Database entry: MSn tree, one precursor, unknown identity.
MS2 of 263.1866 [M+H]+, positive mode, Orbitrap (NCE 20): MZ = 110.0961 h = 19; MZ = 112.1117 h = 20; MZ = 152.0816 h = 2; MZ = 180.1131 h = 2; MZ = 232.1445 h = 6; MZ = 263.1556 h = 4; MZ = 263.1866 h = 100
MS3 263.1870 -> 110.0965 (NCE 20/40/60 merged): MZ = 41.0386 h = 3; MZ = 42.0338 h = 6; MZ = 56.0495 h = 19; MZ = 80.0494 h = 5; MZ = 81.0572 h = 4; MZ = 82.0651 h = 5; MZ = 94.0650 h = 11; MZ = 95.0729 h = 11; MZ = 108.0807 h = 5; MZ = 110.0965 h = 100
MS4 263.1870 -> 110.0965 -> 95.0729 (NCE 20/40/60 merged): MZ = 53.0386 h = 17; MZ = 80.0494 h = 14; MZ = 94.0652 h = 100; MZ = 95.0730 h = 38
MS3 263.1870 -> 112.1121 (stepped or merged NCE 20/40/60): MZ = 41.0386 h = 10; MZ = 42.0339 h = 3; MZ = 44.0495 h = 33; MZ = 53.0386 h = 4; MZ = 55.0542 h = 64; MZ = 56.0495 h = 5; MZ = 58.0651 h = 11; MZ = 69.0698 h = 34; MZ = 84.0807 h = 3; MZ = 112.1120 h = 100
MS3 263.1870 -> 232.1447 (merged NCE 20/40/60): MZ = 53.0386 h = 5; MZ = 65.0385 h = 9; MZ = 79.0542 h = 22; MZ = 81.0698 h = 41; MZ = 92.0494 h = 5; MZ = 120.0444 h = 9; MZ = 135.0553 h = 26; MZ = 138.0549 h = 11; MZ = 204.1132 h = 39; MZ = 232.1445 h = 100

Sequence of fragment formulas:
C14H23N4O+ -(C7H11N3O)-> C7H12N+ -(CH3)-> C6H9N+
C14H23N4O+ -(C7H9N3O)-> C7H14N+
C14H23N4O+ -(CH5N)-> C13H18N3O+
Formula: C14H22N4O
Smiles: O=C(NC1CCN(C)C(C)C1)c1ccnc(CN)c1
